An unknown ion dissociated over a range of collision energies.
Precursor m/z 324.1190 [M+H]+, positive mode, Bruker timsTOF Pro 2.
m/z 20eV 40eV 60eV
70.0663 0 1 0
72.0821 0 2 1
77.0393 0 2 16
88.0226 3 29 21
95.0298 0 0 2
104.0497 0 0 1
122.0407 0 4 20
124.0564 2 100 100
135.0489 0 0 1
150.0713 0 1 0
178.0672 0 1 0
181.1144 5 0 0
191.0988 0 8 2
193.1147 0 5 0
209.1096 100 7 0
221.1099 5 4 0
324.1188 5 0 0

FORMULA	C15H18FN3O2S
SMILES	CN(C(=O)C1CSCN1)C1CCN(c2ccccc2F)C1=O
NAME	(4S)-N-[1-(2-fluorophenyl)-2-oxopyrrolidin-3-yl]-N-methyl-1,3-thiazolidine-4-carboxamide
